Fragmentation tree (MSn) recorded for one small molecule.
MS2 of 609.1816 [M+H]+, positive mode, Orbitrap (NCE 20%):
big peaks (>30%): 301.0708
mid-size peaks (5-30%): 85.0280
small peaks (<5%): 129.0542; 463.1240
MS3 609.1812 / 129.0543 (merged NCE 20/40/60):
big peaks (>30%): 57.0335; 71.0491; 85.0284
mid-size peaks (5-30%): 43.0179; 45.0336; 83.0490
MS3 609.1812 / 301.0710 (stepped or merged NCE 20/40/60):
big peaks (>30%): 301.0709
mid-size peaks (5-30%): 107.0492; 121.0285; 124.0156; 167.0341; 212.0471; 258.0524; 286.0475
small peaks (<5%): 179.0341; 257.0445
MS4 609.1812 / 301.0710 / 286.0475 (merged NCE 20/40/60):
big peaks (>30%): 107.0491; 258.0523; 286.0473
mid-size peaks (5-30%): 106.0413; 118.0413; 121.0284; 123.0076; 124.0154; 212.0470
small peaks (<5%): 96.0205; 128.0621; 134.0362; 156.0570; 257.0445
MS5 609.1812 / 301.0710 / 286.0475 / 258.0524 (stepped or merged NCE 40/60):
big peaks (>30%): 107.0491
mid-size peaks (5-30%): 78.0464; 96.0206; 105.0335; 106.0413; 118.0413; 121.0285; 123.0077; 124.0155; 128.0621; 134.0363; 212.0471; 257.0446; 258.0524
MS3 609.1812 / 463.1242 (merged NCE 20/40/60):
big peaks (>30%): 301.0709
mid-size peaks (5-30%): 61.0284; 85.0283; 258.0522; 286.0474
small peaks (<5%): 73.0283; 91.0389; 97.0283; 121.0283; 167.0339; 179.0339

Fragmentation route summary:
C28H33O15+, minus C22H24O12 gives C6H9O3+
C28H33O15+, minus C12H20O9 gives C16H13O6+, minus CH3 gives C15H10O6+, minus CO gives C14H10O5+
C28H33O15+, minus C6H10O4 gives C22H23O11+
Question: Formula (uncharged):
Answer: C28H32O15
Question: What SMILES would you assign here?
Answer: COc1ccc(-c2oc3cc(OC4OC(C)C(O)C(O)C4O)cc(O)c3c(=O)c2OC2OC(CO)C(O)C(O)C2O)cc1
